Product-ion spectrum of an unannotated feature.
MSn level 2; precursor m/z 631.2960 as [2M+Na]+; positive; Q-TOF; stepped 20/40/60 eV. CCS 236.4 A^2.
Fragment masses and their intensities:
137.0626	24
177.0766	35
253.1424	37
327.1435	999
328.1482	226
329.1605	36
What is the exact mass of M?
304.1535
Precursor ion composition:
C30H40N8NaO6+
Fragmentation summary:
327.1435 C15H20N4NaO3+, 253.1424 C13H18N4Na+, 177.0766 C8H9N4O+
Write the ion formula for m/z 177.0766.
C8H9N4O+
Formula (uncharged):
C15H20N4O3
Ring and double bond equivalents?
8
Functional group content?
amide; alcohol; piperidine; furan
SMILES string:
CCc1occc1C(=O)N1CCCC(O)(Cn2ccnn2)C1
